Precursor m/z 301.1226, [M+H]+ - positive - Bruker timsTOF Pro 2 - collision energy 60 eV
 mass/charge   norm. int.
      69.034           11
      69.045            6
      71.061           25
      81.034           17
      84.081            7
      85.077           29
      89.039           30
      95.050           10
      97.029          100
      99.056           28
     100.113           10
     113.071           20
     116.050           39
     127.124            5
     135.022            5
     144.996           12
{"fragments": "144.996 C5H5O3S+; 113.071 C5H9N2O+; 100.113 C6H14N+; 99.056 C4H7N2O+; 85.077 C4H9N2+; 81.034 C5H5O+; 71.061 C3H7N2+; 69.034 C4H5O+", "formula": "C13H20N2O4S", "smiles": "Cc1ccc(S(=O)(=O)N2CCN(CC(C)C)C(=O)C2)o1", "name": "4-[(5-methylfuran-2-yl)sulfonyl]-1-(2-methylpropyl)piperazin-2-one"}
